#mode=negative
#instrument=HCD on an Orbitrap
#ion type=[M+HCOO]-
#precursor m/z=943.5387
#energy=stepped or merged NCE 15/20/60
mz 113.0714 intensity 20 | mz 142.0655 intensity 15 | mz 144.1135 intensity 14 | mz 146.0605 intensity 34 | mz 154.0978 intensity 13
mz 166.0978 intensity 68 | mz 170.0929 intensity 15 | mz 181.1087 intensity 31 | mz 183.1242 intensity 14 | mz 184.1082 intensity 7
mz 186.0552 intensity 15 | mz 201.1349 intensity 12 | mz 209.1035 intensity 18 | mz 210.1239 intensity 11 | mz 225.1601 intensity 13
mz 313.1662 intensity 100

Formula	C48H70N10O7
Smiles	CCC(C)C(NC(=O)C(N)CC(C)C)C(=O)N1CCCC1C(=O)N1CCCC1C(=O)NC(Cc1ccccc1)C(=O)NC(Cc1c[nH]c2ccccc12)C(=O)NC(CCCCN)C(N)=O
